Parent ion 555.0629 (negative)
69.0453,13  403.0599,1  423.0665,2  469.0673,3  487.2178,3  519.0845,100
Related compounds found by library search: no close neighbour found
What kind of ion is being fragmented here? [M+Cl]-
Empirical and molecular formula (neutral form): C21H18ClF5N4O4
What's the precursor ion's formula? C21H18Cl2F5N4O4-
What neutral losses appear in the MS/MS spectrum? ClH (hydrogen chloride) to 519.0845
Predicted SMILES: CCn1c(CO)nn(-c2cc(OC(C)C(F)(F)F)c(C(=O)Nc3c(F)cccc3Cl)cc2F)c1=O
Instrument: Orbitrap ID-X
Energy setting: 20% (normalized)
